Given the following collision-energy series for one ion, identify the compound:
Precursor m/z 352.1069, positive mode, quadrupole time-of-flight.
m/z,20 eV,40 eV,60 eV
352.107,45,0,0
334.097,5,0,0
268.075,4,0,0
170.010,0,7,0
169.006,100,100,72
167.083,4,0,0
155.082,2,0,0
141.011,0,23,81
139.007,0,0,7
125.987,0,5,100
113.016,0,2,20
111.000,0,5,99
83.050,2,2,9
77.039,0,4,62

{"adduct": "[M+H]+", "fragments": "169.006 C8H6ClO2+, 141.011 C7H6ClO+, 113.016 C6H6Cl+, 111.000 C6H4Cl+, 77.039 C6H5+", "formula": "C16H18ClN3O4", "smiles": "COc1cc(C(=O)NCC2CCOC2c2nc(C)no2)ccc1Cl", "name": "4-chloro-3-methoxy-N-{[(2S,3S)-2-(3-methyl-1,2,4-oxadiazol-5-yl)oxolan-3-yl]methyl}benzamide"}
